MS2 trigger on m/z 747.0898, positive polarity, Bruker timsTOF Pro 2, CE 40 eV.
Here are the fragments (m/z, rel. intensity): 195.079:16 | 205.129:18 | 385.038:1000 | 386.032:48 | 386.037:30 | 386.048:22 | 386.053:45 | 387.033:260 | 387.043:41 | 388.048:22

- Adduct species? [2M+Na]+
- So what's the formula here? C17H15ClN2O3S
- Equivalents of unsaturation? 11
- Structure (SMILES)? CCOc1ccc2cc(S(=O)(=O)Nc3ccc(Cl)cn3)ccc2c1
